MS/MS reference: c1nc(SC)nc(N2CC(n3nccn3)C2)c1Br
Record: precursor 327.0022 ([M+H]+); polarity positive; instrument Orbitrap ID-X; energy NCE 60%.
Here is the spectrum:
56.049(9) C3H6N+, 80.049(4), 106.052(6), 107.060(5), 124.009(4) C5H4N2S+, 131.048(5), 131.944(11), 132.056(4), 133.063(4), 138.025(7) C6H6N2S+, 158.955(7) C4H4BrN2+, 164.028(21) C7H6N3S+, 165.036(4) C7H7N3S+, 178.043(25) C8H8N3S+, 202.927(100) C5H4BrN2S+, 211.982(5) C7H7BrN3+, 216.943(13) C6H6BrN2S+, 231.954(31) C6H7BrN3S+, 243.954(32) C7H7BrN3S+, 257.969(9) C8H9BrN3S+
